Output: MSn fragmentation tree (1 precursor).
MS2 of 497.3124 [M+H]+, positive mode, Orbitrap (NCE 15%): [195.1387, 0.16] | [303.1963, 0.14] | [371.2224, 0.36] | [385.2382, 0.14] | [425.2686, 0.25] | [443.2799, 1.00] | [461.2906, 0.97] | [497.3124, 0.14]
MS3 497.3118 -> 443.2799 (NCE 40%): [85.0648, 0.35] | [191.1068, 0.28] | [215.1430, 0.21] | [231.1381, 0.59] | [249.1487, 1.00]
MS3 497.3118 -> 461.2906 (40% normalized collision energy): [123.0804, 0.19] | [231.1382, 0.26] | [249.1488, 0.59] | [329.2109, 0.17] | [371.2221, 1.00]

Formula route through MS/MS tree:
C27H45O8+ -(H6O3)-> C27H39O5+
C27H45O8+ -(H4O2)-> C27H41O6+
1. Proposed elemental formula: C27H44O8
2. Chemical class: Bile acids, alcohols and derivatives
3. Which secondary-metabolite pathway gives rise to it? Terpenoids / Steroids
4. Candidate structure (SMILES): CC(O)(CO)CCC(O)C(C)(O)C1CCC2(O)C3=CC(=O)C4CC(O)C(O)CC4(C)C3CCC12C
